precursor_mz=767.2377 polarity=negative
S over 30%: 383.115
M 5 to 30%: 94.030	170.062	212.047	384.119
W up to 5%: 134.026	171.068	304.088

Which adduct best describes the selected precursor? [2M-H]-
Theoretical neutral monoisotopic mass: 384.1222
Formula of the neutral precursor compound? C22H16N4O3
What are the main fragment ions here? 383.115 C22H15N4O3-; 212.047 C11H6N3O2-; 94.030 C5H4NO-
Structure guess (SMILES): O=C(Nc1ccc(Oc2ncccn2)cc1)c1cccc(Oc2ccncc2)c1
State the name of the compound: 3-(pyridin-4-yloxy)-N-[4-(pyrimidin-2-yloxy)phenyl]benzamide
Which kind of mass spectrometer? Bruker timsTOF Pro 2
Energy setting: 60 eV
Collision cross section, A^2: 279.9
